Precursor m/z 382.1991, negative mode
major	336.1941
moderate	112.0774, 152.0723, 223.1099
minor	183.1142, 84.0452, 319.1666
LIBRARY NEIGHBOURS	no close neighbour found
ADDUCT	[M+HCOO]-
FORMULA	C17H27N3O4
PRECURSOR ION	C18H28N3O6-
FRAGMENTS	336.1941 C17H26N3O4-; 223.1099 C11H15N2O3-; 183.1142 C9H15N2O2-; 152.0723 C8H10NO2-; 112.0774 C6H10NO-; 84.0452 C4H6NO-
RDBE	6
GROUPS	amide, alcohol
SMILES	NC(=O)C1CCCC(C(=O)NCC2(O)CN(C(=O)C3CCC3)C2)C1
INSTRUMENT	Bruker timsTOF Pro 2
COLLISION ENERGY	20/40/60 eV combined
CCS	194.3
